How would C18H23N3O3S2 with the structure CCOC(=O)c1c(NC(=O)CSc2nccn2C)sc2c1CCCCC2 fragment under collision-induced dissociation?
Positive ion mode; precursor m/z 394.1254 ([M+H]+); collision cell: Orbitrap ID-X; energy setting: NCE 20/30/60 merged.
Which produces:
83.0602 (14.9) = C4H7N2+
127.0324 (15.3) = C5H7N2S+
155.0271 (31.7) = C6H7N2OS+
206.0636 (68.6) = C11H12NOS+
234.0583 (19.5) = C12H12NO2S+
330.0726 (20.9) = C16H16N3OS2+
348.0827 (100.0) = C16H18N3O2S2+
394.1245 (30.7) = C18H24N3O3S2+
